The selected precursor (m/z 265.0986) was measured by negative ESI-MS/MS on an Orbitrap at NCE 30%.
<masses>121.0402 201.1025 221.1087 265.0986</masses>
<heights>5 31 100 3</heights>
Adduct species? [M-H]-. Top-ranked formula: C13H15FN2O3. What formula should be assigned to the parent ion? C13H14FN2O3-. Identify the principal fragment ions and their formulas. 221.1087 C12H14FN2O-, 201.1025 C12H13N2O-, 121.0402 C6H5N2O-. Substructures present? carboxylic acid; amide; pyridine. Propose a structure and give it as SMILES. O=C(O)c1cncc(C(=O)NC2CCCCC2F)c1.
